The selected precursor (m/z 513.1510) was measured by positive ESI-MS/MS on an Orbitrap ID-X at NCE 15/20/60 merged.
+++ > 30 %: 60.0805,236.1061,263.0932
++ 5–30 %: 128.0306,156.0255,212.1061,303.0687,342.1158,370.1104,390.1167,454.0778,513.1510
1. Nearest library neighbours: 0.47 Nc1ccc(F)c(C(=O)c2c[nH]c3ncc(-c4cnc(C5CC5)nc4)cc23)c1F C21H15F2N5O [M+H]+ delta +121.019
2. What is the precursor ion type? [M+H]+
3. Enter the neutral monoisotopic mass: 512.1442
4. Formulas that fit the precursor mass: C24H22F2N6O3S (-1.0 ppm), C24H20ClF3N8 (-2.8 ppm), C29H27F3OS2 (-3.6 ppm), C22H27ClF5N2O2P (+3.6 ppm); 252 CHNOPSFCl formulas within 5 ppm
5. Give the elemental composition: C24H22F2N6O3S
6. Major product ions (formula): 454.0778 C21H14F2N5O3S+; 263.0932 C15H11N4O+; 60.0805 C3H10N+
7. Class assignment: Carbonyl compounds
8. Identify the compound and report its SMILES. CCN(C)S(=O)(=O)Nc1ccc(F)c(C(=O)c2c[nH]c3ncc(-c4cnc(C5CC5)nc4)cc23)c1F
